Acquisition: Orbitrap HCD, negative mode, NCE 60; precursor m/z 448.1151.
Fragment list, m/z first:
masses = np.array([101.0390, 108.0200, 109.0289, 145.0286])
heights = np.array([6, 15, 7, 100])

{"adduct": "[M+HCOO]-", "formula": "C22H17N3O5", "precursor_ion": "C23H18N3O7-", "rdbe": "16", "smiles": "c1(NC(=O)c2cc(=O)c3ccccc3o2)cnn(CC2COc3ccccc3O2)c1"}
